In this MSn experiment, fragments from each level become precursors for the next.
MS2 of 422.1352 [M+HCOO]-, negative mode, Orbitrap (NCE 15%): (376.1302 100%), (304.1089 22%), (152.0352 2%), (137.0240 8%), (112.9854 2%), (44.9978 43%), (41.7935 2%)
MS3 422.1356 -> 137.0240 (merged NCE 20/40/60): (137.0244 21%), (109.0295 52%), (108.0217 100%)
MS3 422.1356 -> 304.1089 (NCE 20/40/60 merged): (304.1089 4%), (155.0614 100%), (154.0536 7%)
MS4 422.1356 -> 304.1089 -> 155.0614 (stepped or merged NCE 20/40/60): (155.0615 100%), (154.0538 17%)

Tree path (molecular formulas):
C22H20N3O6- -(C15H15N3O3)-> C7H5O3-
C22H20N3O6- -(C4H6O4)-> C18H14N3O2- -(C8H7NO2)-> C10H7N2-
- Which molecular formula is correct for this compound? C21H19N3O4
- Proposed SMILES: CC(Oc1ccc2c(c1)OCO2)C(=O)NCc1cccnc1-c1ccncc1
